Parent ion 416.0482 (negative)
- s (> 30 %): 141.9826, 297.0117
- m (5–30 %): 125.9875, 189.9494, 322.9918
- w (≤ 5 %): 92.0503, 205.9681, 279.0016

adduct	[M-H]-
formula	C19H16ClN3O4S
groups	phenol; aniline nitrogen; sulfonamide; urea; benzene ring; aryl chloride
name	3-[3-(3-chloro-2-hydroxybenzenesulfonamido)phenyl]-1-phenylurea
smiles	O=C(Nc1ccccc1)Nc1cccc(NS(=O)(=O)c2cccc(Cl)c2O)c1
instrument	Bruker timsTOF Pro 2
collision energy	40 eV
ccs	191.9
